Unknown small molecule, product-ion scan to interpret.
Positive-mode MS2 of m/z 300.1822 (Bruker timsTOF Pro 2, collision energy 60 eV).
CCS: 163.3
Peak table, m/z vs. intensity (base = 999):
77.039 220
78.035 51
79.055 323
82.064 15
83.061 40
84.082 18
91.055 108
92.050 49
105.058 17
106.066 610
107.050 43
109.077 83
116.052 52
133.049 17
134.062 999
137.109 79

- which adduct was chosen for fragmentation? [M+H]+
- So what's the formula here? C16H21N5O
- Write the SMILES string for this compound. NC(=O)c1cccc(CN2CCCCC2Cn2ccnn2)c1
